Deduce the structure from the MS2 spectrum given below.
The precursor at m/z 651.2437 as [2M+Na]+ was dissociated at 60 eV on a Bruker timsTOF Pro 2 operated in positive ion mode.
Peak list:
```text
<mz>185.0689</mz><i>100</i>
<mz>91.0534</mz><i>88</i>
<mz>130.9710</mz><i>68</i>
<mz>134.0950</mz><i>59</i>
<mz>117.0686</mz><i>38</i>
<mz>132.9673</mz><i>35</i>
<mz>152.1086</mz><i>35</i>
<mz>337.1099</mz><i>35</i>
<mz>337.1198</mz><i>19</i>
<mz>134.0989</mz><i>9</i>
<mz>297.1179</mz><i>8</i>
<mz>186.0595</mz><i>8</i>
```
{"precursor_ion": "C34H36N4NaO8+", "fragments": "185.0689 C9H10N2NaO+, 91.0534 C7H7+", "formula": "C17H18N2O4", "smiles": "CCOc1ccc(C#N)cc1NC(=O)C1CC=CCC1C(=O)O"}
